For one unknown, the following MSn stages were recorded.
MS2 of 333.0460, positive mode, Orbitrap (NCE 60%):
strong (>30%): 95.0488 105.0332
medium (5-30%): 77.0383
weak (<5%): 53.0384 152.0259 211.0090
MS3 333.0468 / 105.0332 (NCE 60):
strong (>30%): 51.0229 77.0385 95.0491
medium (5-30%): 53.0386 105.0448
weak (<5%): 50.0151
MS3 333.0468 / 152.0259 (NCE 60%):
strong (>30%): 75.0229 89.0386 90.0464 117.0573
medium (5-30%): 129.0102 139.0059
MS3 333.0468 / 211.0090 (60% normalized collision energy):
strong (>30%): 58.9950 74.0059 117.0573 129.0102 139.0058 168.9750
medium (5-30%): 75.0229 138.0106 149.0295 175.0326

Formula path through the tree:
C16H14ClN2O2S+, minus C9H9ClN2OS gives C7H5O+
C16H14ClN2O2S+, minus C8H7NO2S gives C8H7ClN+
C16H14ClN2O2S+, minus C7H6O2 gives C9H8ClN2S+
ADDUCT: [M+H]+
FORMULA: C16H13ClN2O2S
SMILES: O=C(c1ccccc1)N1CC(O)N(c2ccc(Cl)cc2)C1=S
